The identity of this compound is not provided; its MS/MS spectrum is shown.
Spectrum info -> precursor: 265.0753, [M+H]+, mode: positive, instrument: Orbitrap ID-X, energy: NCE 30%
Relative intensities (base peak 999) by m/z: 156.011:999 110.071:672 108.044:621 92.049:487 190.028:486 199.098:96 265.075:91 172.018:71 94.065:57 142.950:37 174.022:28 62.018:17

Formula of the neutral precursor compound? C11H12N4O2S
In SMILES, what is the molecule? Cc1ccnc(NS(=O)(=O)c2ccc(N)cc2)n1
Structure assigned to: sulfamerazine
